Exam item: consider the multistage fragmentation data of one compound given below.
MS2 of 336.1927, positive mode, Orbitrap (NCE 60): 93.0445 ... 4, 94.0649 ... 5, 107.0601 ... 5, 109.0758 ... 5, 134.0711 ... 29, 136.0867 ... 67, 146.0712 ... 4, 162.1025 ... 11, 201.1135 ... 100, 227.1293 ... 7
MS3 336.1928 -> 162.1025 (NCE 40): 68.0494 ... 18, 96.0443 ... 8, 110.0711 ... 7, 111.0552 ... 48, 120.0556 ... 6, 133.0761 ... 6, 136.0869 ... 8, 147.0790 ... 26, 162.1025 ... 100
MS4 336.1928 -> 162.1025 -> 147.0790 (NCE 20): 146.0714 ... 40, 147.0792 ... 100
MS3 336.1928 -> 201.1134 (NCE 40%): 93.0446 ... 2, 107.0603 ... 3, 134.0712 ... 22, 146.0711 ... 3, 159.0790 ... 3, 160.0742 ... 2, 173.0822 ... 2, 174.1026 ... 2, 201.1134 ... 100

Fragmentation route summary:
C18H22N7+ -(C9H10N4)-> C9H12N3+ -(CH3)-> C8H9N3+
C18H22N7+ -(C7H9N3)-> C11H13N4+
{"adduct": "[M+H]+", "formula": "C18H21N7", "smiles": "Cc1ccnc(N2CCN(c3nccn4nc(C5CC5)cc34)CC2)n1", "name": "2-(4-{2-cyclopropylpyrazolo[1,5-a]pyrazin-4-yl}piperazin-1-yl)-4-methylpyrimidine"}
